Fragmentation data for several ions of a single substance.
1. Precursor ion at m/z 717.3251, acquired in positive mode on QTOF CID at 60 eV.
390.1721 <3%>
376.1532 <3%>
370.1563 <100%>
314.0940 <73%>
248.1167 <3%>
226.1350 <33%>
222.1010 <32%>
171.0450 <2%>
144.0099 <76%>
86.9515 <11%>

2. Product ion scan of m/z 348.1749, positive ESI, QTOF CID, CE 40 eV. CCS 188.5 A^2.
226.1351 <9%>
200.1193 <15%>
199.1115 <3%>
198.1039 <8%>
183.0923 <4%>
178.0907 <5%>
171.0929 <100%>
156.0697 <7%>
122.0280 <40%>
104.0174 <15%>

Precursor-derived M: 347.1679 from 717.3251 as [2M+Na]+, 347.1676 from 348.1749 as [M+H]+.
Anyone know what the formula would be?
C18H25N3O2S
What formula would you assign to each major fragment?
from the [M+H]+ precursor, 226.1351 C14H16N3+, 200.1193 C12H14N3+, 171.0929 C11H11N2+, 122.0280 C3H8NO2S+, 104.0174 C3H6NOS+
Proposed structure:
CC(C)(C)S(=O)(=O)CCN1CC=C(c2c[nH]c3ncccc23)CC1
State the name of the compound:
1-[2-(2-methylpropane-2-sulfonyl)ethyl]-4-{1H-pyrrolo[2,3-b]pyridin-3-yl}-1,2,3,6-tetrahydropyridine
